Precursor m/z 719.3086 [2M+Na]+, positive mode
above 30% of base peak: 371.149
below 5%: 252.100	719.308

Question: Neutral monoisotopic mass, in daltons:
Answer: 348.1586
Question: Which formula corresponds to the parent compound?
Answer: C20H20N4O2
Question: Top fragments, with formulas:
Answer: 371.149 C20H20N4NaO2+
Question: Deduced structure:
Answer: c1cncc(-c2noc(CN(C)C(=O)C3CC3c3cccc(C)c3)n2)c1
Question: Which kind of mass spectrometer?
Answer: Bruker timsTOF Pro 2
Question: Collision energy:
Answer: stepped 20/40/60 eV
Question: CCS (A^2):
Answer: 261.8
